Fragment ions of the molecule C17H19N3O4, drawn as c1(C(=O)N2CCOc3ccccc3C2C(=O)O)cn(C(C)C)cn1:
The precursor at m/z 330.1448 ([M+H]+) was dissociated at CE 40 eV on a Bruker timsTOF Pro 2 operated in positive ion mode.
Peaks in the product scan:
x = { 95.025, 137.072, 148.076, 138.070, 180.114, 155.082, 94.041 };
i = { 100, 96, 41, 16, 12, 3, 2 };
annotation = ["C4H3N2O+", "C7H9N2O+", "C9H10NO+", "C8H10O2+", "C9H14N3O+", "", "C4H4N3+"]
